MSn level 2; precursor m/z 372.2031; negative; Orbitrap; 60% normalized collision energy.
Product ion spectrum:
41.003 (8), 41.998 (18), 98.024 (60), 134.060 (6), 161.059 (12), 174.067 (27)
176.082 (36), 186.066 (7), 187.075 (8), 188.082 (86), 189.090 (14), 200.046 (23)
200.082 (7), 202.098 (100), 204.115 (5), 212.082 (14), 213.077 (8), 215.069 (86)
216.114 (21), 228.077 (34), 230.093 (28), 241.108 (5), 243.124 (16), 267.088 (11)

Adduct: [M-H]-
Neutral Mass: 373.2114
Precursor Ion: C19H26N5O3-
Fragments: 215.069 C11H9N3O2-; 202.098 C11H12N3O-; 188.082 C10H10N3O-; 176.082 C9H10N3O-; 98.024 C4H4NO2-
Diagnostic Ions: 41.998 = cyanate
Formula: C19H27N5O3
Rdbe: 9
Groups: amide; pyridine; piperidine; pyrazole
Smiles: Cc1nn(C)c2[nH]c(=O)c(CCC(=O)NCC(=O)N3CCCCC3)c(C)c12
